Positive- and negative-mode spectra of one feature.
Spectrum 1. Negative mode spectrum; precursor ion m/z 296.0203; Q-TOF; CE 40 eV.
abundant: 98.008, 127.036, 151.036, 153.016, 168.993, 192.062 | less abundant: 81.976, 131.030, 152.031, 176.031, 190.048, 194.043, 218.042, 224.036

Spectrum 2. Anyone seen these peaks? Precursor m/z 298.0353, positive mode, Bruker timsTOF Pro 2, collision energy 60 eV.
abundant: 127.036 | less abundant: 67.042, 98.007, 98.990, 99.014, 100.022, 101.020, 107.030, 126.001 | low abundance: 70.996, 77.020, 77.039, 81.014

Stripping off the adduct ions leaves 297.0276 from 296.0203 as [M-H]-, 297.0280 from 298.0353 as [M+H]+.
1. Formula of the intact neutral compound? C13H9F2NO3S
2. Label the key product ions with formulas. from the [M+H]+ precursor, 127.036 C7H5F2+, 126.001 C5H4NOS+, 107.030 C7H4F+, 99.014 C4H5NS+, 98.990 C4H3OS+
3. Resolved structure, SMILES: O=C(Cc1ccc(F)c(F)c1)Nc1cc(C(=O)O)cs1
